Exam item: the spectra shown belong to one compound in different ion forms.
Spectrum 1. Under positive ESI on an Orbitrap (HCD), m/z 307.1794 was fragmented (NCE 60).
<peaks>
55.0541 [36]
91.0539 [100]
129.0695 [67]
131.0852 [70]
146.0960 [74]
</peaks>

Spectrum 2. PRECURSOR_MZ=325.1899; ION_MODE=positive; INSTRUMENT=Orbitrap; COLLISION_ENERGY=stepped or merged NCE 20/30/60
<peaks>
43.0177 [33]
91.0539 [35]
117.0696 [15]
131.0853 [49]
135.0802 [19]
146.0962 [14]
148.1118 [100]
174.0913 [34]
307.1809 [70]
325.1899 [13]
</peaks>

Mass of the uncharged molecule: 324.1827 from 307.1794 as [M+H-H2O]+, 324.1826 from 325.1899 as [M+H]+.
Formula	C20H24N2O2
Fragments	from the [M+H]+ precursor, 307.1809 C20H23N2O+, 174.0913 C11H12NO+, 148.1118 C10H14N+, 131.0853 C10H11+, 91.0539 C7H7+
Smiles	CC(O)c1ccc(CNC(=O)N2CCC(c3ccccc3)C2)cc1
